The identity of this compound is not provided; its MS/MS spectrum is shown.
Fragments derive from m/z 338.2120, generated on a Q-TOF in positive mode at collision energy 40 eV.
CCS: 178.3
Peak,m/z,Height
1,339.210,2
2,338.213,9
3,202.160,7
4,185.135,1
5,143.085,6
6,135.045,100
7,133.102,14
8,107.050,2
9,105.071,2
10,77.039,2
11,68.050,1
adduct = [M+H]+
formula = C22H27NO2
groups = carboxylic acid; tertiary amine; benzene ring; pyrrolidine
smiles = CC(C)c1ccc(CC2CCN(Cc3cccc(C(=O)O)c3)C2)cc1
